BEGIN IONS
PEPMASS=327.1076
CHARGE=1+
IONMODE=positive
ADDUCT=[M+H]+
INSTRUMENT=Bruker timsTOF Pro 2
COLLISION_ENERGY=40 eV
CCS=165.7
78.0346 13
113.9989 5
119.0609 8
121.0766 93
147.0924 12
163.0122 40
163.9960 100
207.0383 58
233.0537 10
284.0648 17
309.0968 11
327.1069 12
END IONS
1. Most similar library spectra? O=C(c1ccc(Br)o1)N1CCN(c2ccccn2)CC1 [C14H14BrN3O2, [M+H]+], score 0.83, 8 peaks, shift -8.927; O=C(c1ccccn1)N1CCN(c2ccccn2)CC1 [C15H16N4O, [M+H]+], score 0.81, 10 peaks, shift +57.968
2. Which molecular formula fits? C14H13F3N4O2
3. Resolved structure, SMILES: O=C(c1ncoc1C(F)(F)F)N1CCN(c2ccccn2)CC1
